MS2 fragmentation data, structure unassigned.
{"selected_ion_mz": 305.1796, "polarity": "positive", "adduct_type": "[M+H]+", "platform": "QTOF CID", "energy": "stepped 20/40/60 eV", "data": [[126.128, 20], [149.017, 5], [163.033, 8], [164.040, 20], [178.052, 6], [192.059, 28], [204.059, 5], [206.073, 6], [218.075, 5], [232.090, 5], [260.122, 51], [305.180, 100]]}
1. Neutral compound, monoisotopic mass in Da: 304.1722
2. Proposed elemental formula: C16H24N4S
3. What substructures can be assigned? tertiary amine; aniline nitrogen; piperidine; thiophene; pyrimidine
4. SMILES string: C1CC(CN(C)C)CCN1c1ncnc2sc(CC)cc12
5. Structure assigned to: [(1-{6-ethylthieno[2,3-d]pyrimidin-4-yl}piperidin-4-yl)methyl]dimethylamine
